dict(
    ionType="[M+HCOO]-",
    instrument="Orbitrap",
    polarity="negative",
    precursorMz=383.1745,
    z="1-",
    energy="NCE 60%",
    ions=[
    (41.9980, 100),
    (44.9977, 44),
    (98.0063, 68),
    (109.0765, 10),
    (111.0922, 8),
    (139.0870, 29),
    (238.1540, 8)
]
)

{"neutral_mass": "338.1776", "candidate_formulas": "C14H28FN2O4P (-2.3 ppm), C15H28ClFN2O3 (-2.8 ppm), C16H26N4O2S (-4.0 ppm), C14H20F2N8 (-4.7 ppm); 17 CHNOPSFCl formulas within 5 ppm", "formula": "C16H26N4O2S", "fragments": "139.0870 C7H11N2O-; 98.0063 C4H4NS-; 41.9980 CNO-", "diagnostic_ions": "41.9980 = cyanate", "groups": "urea; piperidine; thiophene", "smiles": "C1CN(C(=O)NC(C)(C)C)CCC1CNC(=O)Nc1cccs1"}
